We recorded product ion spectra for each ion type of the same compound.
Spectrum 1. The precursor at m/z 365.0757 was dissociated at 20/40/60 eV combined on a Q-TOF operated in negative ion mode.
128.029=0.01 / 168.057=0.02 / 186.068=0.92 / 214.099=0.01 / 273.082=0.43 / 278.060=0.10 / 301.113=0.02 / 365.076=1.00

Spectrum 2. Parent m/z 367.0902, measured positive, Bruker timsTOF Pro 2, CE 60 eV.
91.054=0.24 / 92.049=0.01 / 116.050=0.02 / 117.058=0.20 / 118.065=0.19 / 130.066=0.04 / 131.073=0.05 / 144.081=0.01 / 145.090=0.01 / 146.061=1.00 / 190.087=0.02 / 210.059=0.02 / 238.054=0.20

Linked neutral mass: 366.0830 from 365.0757 as [M-H]-, 366.0829 from 367.0902 as [M+H]+
formula: C15H18N4O3S2
fragments: from the [M+H]+ precursor, 238.054 C11H12NO3S+; 146.061 C9H8NO+; 118.065 C8H8N+; 117.058 C8H7N+; 91.054 C7H7+
smiles: CCc1nnc(NC(=O)c2ccc(N3CCCS3(=O)=O)cc2C)s1
